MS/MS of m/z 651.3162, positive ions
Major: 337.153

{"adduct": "[2M+Na]+", "formula": "C18H22N2O3", "fragments": "337.153 C18H22N2NaO3+", "instrument": "Bruker timsTOF Pro 2", "collision_energy": "40 eV", "ccs": "256.4"}
